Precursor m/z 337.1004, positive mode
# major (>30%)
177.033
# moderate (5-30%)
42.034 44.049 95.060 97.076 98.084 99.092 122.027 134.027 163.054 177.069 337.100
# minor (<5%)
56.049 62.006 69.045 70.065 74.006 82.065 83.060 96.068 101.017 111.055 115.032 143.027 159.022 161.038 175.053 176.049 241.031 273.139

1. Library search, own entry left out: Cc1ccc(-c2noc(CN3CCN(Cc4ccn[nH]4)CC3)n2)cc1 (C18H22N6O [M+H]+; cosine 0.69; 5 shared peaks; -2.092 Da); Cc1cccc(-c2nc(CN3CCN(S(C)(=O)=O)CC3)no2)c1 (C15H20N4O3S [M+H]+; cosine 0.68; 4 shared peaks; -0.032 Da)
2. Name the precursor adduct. [M+H]+
3. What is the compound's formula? C11H20N4O4S2
4. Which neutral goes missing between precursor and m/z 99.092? C6H10N2O4S2
5. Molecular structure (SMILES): Cc1nc(S(=O)(=O)N2CCCN(S(C)(=O)=O)CC2)cn1C
6. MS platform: Orbitrap ID-X
7. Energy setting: NCE 45
